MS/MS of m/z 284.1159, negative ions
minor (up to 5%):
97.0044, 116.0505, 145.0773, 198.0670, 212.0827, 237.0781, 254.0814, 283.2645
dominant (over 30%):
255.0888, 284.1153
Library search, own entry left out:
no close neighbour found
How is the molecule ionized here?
[M-H]-
What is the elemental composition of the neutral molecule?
C14H15N5O2
Q: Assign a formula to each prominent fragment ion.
255.0888 C13H11N4O2-, 254.0814 C13H10N4O2-
Does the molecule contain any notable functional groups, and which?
amide; urea; benzene ring; pyrazole
Any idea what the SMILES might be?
O=C1NCC(C(=O)NCc2ccccc2-n2cccn2)N1
Which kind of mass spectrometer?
Bruker timsTOF Pro 2
Energy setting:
stepped 20/40/60 eV
